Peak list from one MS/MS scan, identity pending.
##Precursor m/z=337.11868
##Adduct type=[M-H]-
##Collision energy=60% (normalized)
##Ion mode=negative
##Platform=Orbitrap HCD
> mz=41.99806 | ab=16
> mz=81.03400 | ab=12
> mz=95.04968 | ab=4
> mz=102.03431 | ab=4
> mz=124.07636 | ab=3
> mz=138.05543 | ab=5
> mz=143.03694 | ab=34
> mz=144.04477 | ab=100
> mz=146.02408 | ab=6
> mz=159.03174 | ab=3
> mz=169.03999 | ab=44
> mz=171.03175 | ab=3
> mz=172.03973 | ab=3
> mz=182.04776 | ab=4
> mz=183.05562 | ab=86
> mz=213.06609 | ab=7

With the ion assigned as [M-H]-, the free molecule has mass 337.11868 + 1.0073 = 338.1260.
Candidates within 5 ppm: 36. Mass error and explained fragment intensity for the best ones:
C14H19ClN6O2 +0.5 ppm, 100%
C13H19N6O3P +1.0 ppm, 100%
C19H18N2O4 -2.1 ppm, 100%
Tie-break: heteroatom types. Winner C19H18N2O4 (-2.1 ppm, RDBE 12); runner-up C14H19ClN6O2 needs more element kinds.
What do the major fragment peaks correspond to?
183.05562 C11H7N2O-, loss of C8H10O3
169.03999 C10H5N2O-, loss of C9H12O3
144.04477 C9H6NO-, loss of C10H11NO3
143.03694 C9H5NO-, loss of C10H12NO3
41.99806 CNO-, loss of C18H17NO3; cyanate
Observed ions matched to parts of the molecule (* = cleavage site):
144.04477 *c1c[nH]c(=O)c2ccccc12
143.03694 *c1c[nH]c(=O)c2ccccc12
Output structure Cc1ccc(C2COCCN2C(=O)c2c[nH]c(=O)c3ccccc23)o1, formula C19H18N2O4.
Isomers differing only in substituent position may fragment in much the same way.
